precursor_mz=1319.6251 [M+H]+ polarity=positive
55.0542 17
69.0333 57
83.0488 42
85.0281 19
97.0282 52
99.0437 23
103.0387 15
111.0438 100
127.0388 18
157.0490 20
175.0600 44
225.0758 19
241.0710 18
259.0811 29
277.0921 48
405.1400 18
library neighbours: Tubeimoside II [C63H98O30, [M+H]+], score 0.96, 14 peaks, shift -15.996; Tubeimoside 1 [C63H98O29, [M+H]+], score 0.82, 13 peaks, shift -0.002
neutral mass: 1318.6194
formula: C63H98O29
np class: Terpenoids; Triterpenoids; Oleanane triterpenoids
smiles: CC1OC2OC3C(OCC(O)C3O)OC(=O)C34CCC(C)(C)CC3C3=CCC5C6(C)CC(O)C(OC7OC(CO)C(O)C(O)C7OC7OCC(OC(=O)CC(C)(O)CC(=O)OC1C(OC1OCC(O)C(O)C1O)C2O)C(O)C7O)C(C)(CO)C6CCC5(C)C3(C)CC4
name: Tubeimoside I
reported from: Bolbostemma paniculatum
instrument: Orbitrap ID-X, MSn scans merged into one pseudo-MS2
collision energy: stepped or merged NCE 15/20/40/60
